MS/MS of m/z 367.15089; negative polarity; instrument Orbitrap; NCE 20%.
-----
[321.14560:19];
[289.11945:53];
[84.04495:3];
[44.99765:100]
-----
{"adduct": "[M+HCOO]-", "formula": "C16H22N2O5", "fragments": "321.14560 C16H21N2O5-; 289.11945 C15H17N2O4-; 44.99765 CHO2-", "smiles": "C(=O)(CCCNC(=O)c1ccnc(OC2CCOCC2)c1)OC"}
